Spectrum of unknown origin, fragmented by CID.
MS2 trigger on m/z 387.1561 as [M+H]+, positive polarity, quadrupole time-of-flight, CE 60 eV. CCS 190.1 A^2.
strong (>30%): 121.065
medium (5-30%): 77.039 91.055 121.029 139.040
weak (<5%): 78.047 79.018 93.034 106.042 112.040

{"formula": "C20H22N2O6", "smiles": "COc1ccc(CN2CC(C(=O)NCc3cc(C(=O)O)c(C)o3)CC2=O)cc1"}
